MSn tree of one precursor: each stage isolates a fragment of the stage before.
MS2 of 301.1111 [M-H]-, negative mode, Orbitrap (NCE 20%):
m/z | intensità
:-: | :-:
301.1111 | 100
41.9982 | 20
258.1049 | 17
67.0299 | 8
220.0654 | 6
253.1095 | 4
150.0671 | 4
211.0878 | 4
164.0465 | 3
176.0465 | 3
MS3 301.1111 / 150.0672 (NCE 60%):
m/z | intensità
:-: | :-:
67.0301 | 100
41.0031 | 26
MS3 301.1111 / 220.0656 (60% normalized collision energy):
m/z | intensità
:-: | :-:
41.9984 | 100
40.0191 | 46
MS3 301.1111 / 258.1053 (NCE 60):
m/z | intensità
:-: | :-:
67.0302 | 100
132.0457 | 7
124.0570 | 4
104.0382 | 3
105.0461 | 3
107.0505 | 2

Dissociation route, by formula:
C15H14FN4O2-, minus C8H6FNO gives C7H8N3O-
C15H14FN4O2-, minus C4H5N2 gives C11H9FN2O2-
C15H14FN4O2-, minus CHNO gives C14H13FN3O-
Formula: C15H15FN4O2
Smiles: Cc1ccc(F)c(N2C(=O)NC(C)(Cn3cccn3)C2=O)c1
